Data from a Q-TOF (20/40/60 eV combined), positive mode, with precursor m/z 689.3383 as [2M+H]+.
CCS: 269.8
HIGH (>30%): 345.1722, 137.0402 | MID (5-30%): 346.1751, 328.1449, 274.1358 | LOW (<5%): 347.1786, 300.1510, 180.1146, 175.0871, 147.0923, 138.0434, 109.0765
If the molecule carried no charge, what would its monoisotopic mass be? 344.1649. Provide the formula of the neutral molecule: C18H21FN4O2. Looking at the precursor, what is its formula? C36H43F2N8O4+. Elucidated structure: Cc1cccc(C(=O)N2CC(C(N)=O)C(c3cnn(C)c3C)C2)c1F.
